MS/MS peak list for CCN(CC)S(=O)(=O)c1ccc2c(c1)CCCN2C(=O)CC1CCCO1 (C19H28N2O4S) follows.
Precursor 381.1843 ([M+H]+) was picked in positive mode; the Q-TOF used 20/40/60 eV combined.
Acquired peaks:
71.0497: 5; 104.0500: 2; 117.0582: 4; 130.0659: 2; 131.0737: 2; 132.0452: 4; 132.0817: 52; 148.0764: 43; 196.0438: 98; 244.1337: 3; 267.0806: 2; 269.1327: 100; 381.1853: 33
